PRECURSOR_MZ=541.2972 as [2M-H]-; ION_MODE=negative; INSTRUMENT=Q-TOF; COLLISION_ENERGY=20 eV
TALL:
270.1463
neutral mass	271.1532
formula	C12H21N3O4
